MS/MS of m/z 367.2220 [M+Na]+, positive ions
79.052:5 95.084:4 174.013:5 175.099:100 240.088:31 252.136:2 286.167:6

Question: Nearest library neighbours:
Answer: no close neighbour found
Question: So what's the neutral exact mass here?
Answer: 344.2325
Question: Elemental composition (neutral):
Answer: C18H28N6O
Question: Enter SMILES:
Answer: CC1(C)C(C)(C)C1(C)NC(=O)NC(c1nccn1C)c1nccn1C
Question: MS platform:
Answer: Bruker timsTOF Pro 2
Question: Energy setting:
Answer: 40 eV
Question: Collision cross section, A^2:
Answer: 188.6
